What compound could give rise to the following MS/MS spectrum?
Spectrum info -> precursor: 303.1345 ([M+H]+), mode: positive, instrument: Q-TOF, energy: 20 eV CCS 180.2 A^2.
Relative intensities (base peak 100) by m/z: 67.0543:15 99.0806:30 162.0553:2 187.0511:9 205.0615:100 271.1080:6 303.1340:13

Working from [M+H]+: M = 303.1345 - 1.0073 = 302.1272 Da.
41 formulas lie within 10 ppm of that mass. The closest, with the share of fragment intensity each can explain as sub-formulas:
C9H18N8O2S -0.4 ppm, 100%
C16H18N2O4 +1.9 ppm, 100%
C14H23O5P -3.6 ppm, 99%
C15H23ClO4 -4.2 ppm, 99%
C14H15FN6O -6.3 ppm, 100%
Equal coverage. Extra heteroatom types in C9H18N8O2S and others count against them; C16H18N2O4 stands (+1.9 ppm, RDBE 9).
Candidate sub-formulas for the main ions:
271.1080 C15H15N2O3+, loss of methanol (CH4O)
205.0615 C10H9N2O3+, loss of C6H10O
187.0511 C10H7N2O2+, loss of C6H12O2
99.0806 C6H11O+, loss of C10H8N2O3
67.0543 C5H7+, loss of C11H12N2O4
Compound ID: 2-methoxycyclopentyl 3-(5-methyl-1,3,4-oxadiazol-2-yl)benzoate; molecular formula C16H18N2O4; SMILES COC1CCCC1OC(=O)c1cccc(-c2nnc(C)o2)c1
